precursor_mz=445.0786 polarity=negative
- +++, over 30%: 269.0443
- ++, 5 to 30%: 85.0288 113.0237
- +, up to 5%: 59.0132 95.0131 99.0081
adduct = [M-H]-
formula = C21H18O11
neutral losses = C6H8O6 (an anhydro-hexuronic acid) to 269.0443
diagnostic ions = 59.0132 = acetate or sugar cross-ring ion
np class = Shikimates and Phenylpropanoids; Flavonoids
smiles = O=C(O)C1OC(Oc2cc3oc(-c4ccccc4)cc(=O)c3c(O)c2O)C(O)C(O)C1O
name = Baicalin
main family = Lamiaceae
instrument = Orbitrap ID-X
collision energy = NCE 30
